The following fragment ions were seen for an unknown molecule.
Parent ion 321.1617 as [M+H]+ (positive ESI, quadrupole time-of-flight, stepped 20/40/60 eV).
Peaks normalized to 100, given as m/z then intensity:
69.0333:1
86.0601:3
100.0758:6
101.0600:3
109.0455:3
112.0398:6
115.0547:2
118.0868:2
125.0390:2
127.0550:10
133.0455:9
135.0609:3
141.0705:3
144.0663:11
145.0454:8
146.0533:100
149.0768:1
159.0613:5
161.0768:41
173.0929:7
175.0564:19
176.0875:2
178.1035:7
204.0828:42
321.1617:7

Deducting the [M+H]+ adduct from the precursor gives 321.1617 - 1.0073 = 320.1544 Da.
With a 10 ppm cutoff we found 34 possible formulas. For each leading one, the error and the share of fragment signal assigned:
C17H21FN2O3 +2.5 ppm, 100%
C15H18F2N6 -5.2 ppm, 66%
C10H18F2N8O2 +7.3 ppm, 84%
Consensus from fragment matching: C17H21FN2O3 (+2.5 ppm error, RDBE 8).
Annotated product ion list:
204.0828 C12H11FNO+, loss of C5H11NO2
175.0564 C11H8FO+, loss of C6H14N2O2
161.0768 C11H10F+, loss of C6H12N2O3
146.0533 C10H7F+, loss of C7H15N2O3
145.0454 C10H6F+, loss of C7H16N2O3
144.0663 C6H10NO3+, loss of C11H12FN
133.0455 C9H6F+, loss of C8H16N2O3
Fragment-to-structure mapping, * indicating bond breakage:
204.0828 *C(=O)N1CC=C(c2ccc(F)cc2)CC1
161.0768 *CC=C(CC*)c1ccc(F)cc1
144.0663 *C(=O)NCCCC(=O)OC
We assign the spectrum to methyl 4-{[4-(4-fluorophenyl)-1,2,3,6-tetrahydropyridine-1-carbonyl]amino}butanoate, formula C17H21FN2O3, SMILES COC(=O)CCCNC(=O)N1CC=C(c2ccc(F)cc2)CC1.
